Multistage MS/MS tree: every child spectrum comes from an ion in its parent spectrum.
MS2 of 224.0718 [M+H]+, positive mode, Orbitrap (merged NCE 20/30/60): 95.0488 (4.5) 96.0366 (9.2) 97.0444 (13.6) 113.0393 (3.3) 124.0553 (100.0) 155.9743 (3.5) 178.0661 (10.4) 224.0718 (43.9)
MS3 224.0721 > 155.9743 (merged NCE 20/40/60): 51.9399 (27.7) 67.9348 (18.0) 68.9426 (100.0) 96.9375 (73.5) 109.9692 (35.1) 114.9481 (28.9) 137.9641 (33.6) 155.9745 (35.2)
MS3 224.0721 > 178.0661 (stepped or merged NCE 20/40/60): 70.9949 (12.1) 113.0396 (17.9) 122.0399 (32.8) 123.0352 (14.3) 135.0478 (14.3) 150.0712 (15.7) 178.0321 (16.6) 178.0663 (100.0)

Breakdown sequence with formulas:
C11H11FNO3+ -(CH2O2)-> C10H9FNO+
{"formula": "C11H10FNO3", "smiles": "O=C(O)C1CC(=O)N(c2cccc(F)c2)C1"}
